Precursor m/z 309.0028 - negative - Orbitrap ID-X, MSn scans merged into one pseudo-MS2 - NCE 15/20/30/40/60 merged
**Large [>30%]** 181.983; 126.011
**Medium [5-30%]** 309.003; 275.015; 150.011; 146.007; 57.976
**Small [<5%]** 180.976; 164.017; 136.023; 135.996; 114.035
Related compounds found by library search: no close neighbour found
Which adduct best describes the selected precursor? [M-H]-
Candidate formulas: C10H15O5PS2 (+0.7 ppm), C14H12Cl2N2S (+0.8 ppm), C10H11ClO9 (+3.0 ppm), C14H5F3O5 (+3.8 ppm); 46 CHNOPSFCl formulas within 5 ppm
Elemental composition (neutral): C14H12Cl2N2S
Fragment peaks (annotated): 181.983 C8H5ClNS-; 146.007 C8H4NS-; 136.023 C7H6NS-; 126.011 C6H5ClN-; 57.976 CNS-
Structure, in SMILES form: c1cc(NC(=S)NCc2cccc(Cl)c2)ccc1Cl
Exam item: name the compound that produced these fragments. N-(3-chlorobenzyl)-N'-(4-chlorophenyl)thiourea
